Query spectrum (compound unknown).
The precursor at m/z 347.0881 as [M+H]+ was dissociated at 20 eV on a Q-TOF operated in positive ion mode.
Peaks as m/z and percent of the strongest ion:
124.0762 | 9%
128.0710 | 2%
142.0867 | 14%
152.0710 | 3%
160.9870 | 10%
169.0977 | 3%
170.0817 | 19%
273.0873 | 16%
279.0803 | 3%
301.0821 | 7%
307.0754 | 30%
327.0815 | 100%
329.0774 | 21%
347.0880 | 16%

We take [M+H]+, so the intact neutral weighs 347.0881 - 1.0073 = 346.0808 Da.
Exam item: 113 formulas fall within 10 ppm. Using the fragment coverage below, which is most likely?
C15H20FO4PS +1.2 ppm, 62%
C14H16F2N2O4S +2.7 ppm, 100%
C12H18F4N2OS2 +3.3 ppm, 81%
C10H21ClFN4O2PS +3.7 ppm, 67%
Fragment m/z 142.0867 (C7H12NO2+) is derivable from C14H16F2N2O4S only; C12H18F4N2OS2 lacks the atoms for it.
Highest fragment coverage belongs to C14H16F2N2O4S, which deviates by +2.7 ppm and has RDBE 7.
My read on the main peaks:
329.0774 C14H15F2N2O3S+, loss of water (H2O)
327.0815 C14H16FN2O4S+, loss of hydrogen fluoride (FH)
307.0754 C14H15N2O4S+, loss of F2H2
142.0867 C7H12NO2+, loss of C7H5F2NO2S
124.0762 C7H10NO+, loss of C7H7F2NO3S
Substructure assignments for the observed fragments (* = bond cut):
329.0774 *C(=O)CN1CCCCC(NC(=O)c2cscc2C(F)F)C1=O
307.0754 *C(*)c1cscc1C(=O)NC1CCCCN(CC(=O)O)C1=O
124.0762 *CN1CCCCC(*)C1=O
Confirmed: O=C(O)CN1CCCCC(NC(=O)c2cscc2C(F)F)C1=O (C14H16F2N2O4S).
